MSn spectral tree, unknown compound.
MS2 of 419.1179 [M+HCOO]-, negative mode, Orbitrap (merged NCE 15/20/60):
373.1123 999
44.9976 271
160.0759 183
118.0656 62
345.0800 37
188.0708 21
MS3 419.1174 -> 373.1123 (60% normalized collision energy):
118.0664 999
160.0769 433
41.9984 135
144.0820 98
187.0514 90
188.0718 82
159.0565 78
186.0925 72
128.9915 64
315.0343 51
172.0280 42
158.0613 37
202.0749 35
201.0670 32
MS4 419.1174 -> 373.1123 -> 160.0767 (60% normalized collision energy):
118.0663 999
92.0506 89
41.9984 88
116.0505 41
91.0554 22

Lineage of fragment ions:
C21H21ClFN2O4- -(CH2O2)-> C20H19ClFN2O2- -(C10H9ClFNO)-> C10H10NO-
Question: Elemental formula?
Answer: C20H20ClFN2O2
Question: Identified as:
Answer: N-[(3-CHLORO-4-FLUOROPHENYL)METHYL]-1-(4-ACETAMIDOPHENYL)CYCLOBUTANE-1-CARBOXAMIDE
Question: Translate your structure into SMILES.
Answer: CC(=O)Nc1ccc(C2(C(=O)NCc3ccc(F)c(Cl)c3)CCC2)cc1
